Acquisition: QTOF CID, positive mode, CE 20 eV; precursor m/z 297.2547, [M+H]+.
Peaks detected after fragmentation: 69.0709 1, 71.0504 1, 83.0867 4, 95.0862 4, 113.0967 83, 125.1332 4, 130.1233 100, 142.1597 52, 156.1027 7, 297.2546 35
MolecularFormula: C17H32N2O2. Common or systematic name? 3-[(3,5-dimethylcyclohexyl)methyl]-1-[(3-methyloxan-4-yl)methyl]urea. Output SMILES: CC1CC(C)CC(CNC(=O)NCC2CCOCC2C)C1.
